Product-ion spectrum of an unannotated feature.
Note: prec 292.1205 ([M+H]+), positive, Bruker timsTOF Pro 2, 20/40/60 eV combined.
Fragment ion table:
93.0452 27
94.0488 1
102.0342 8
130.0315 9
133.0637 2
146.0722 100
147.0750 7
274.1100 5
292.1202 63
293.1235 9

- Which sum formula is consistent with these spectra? C16H13N5O
- Resolved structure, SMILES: N#Cc1cccc(C(=O)NCCc2nnc3ccccn23)c1
- What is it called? 3-cyano-N-(2-{[1,2,4]triazolo[4,3-a]pyridin-3-yl}ethyl)benzamide
